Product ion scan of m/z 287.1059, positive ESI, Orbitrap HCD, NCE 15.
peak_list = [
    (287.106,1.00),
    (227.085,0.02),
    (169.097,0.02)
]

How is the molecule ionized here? [M+H]+
Which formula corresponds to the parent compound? C12H18N2O4S
Which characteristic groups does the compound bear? carboxylic acid, sulfone, pyrazole
In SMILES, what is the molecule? Cc1nn(C2CCS(=O)(=O)C2)c(C)c1CCC(=O)O
